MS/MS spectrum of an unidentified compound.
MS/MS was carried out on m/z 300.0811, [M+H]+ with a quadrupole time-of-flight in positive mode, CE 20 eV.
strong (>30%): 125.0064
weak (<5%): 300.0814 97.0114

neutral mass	299.0728
precursor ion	C15H14N3O2S+
formula	C15H13N3O2S
rdbe	11
groups	amide; benzene ring; thiophene
smiles	CC(=O)Nc1ccc(-c2noc(-c3cscc3C)n2)cc1
